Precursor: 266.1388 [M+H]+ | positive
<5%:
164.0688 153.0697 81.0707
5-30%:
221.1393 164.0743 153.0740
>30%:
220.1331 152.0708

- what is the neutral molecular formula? C14H19NO4
- Composition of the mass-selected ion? C14H20NO4+
- Elucidated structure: OC(=O)C(CC(C)C)N1C(=O)C2CC=CCC2C1=O
- Which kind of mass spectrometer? Bruker timsTOF Pro 2
- Which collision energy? 20 eV
- CCS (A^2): 155.6
